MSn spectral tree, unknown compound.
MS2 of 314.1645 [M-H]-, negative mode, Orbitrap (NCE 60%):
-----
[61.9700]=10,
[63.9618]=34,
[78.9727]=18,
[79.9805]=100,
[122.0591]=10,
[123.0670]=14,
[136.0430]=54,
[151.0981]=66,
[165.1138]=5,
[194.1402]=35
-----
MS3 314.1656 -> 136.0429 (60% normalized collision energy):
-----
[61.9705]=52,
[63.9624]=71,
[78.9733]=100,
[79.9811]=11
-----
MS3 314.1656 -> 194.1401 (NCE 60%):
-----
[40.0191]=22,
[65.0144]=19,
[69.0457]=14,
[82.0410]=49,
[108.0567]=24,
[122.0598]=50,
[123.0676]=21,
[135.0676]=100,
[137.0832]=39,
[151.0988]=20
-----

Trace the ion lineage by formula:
C13H24N5O2S- -(C9H14N4)-> C4H10NO2S-
C13H24N5O2S- -(C4H8O2S)-> C9H16N5-
1. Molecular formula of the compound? C13H25N5O2S
2. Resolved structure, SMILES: CCCCS(=O)(=O)NCCNc1cc(NCC)nc(C)n1
